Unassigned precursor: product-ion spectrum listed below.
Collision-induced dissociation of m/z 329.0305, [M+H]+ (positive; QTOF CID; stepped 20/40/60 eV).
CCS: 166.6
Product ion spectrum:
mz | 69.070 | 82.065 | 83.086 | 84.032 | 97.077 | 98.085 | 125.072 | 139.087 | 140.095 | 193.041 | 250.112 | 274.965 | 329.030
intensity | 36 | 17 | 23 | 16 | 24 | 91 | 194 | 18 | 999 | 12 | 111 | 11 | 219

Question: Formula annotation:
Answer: C13H14BrFN2O2
Question: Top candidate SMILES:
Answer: C(Oc1ccc(F)cc1Br)c1nnc(C(C)(C)C)o1
